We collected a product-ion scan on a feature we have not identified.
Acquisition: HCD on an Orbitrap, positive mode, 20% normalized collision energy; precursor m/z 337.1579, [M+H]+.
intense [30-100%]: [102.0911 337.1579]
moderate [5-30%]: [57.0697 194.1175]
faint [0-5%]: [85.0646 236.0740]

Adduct [M+H]+ -> M = 337.1579 - 1.0073 = 336.1506 Da
5 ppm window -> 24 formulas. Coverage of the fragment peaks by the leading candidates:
C17H24N2O3S -0.4 ppm, 100%
C12H25ClN6OS +2.1 ppm, 100%
C10H24N8OS2 -2.5 ppm, 100%
C11H25N6O2PS +2.7 ppm, 100%
C10H21FN8O2S +4.2 ppm, 100%
Coverage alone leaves C17H24N2O3S and C10H24N8OS2 tied. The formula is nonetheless C17H24N2O3S (-0.4 ppm, RDBE 7).
The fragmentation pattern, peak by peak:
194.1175 C11H16NO2+, loss of C6H9NOS
102.0911 C5H12NO+, loss of C12H13NO2S
57.0697 C4H9+, loss of C13H16N2O3S; butyl cation
Fragment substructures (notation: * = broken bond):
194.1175 *Nc1ccc(OCC2CCCO2)cc1
102.0911 *NC(=O)C(C)(C)C
57.0697 *C(C)(C)C
Verdict: CC(C)(C)C(=O)NC(=S)Nc1ccc(OCC2CCCO2)cc1 (formula C17H24N2O3S).
